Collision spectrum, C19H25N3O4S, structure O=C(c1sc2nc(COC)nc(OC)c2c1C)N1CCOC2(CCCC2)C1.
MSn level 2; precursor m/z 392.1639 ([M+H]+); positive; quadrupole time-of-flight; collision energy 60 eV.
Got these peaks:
m_z <- c(152.0173, 163.0337, 175.0340, 177.0129, 191.0280, 193.0440, 206.0516, 220.0327)
rel <- c(43, 82, 22, 40, 21, 100, 32, 54)
Collision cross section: 197.8
